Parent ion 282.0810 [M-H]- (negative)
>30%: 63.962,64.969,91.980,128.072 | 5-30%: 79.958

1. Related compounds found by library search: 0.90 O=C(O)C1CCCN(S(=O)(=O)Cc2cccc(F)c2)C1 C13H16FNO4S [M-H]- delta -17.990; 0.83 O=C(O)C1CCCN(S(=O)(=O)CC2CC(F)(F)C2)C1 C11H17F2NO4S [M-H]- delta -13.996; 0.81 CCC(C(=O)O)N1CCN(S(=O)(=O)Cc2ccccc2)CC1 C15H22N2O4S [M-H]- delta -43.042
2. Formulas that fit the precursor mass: C12H15FN3O2P (-1.1 ppm), C13H17NO4S (+1.6 ppm), C16H14ClN3 (+2.3 ppm); 26 CHNOPSFCl formulas within 10 ppm
3. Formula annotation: C13H17NO4S
4. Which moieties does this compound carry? carboxylic acid, sulfonamide, benzene ring, piperidine
5. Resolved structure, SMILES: O=C(O)C1CCCN(S(=O)(=O)Cc2ccccc2)C1
6. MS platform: Bruker timsTOF Pro 2
7. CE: 60 eV
8. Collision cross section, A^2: 158.9
